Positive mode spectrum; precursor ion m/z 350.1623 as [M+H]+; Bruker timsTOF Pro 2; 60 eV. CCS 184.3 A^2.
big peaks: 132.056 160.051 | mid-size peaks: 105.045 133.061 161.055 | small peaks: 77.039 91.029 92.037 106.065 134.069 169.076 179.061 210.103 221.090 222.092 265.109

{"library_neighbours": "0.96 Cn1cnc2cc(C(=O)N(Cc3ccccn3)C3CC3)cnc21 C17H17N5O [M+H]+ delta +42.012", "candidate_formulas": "C11H23F4N5OS (-2.6 ppm), C19H19N5O2 (+3.3 ppm), C11H26F3N5S2 (-9.0 ppm), C12H24FN7S2 (+9.0 ppm); 51 CHNOPSFCl formulas within 10 ppm", "formula": "C19H19N5O2", "precursor_ion": "C19H20N5O2+", "smiles": "Cc1nc2cc(C(=O)Nc3cc(C(=O)NC4CC4)ccc3C)cnc2[nH]1", "name": "N-[5-(cyclopropylcarbamoyl)-2-methylphenyl]-2-methyl-3H-imidazo[4,5-b]pyridine-6-carboxamide"}
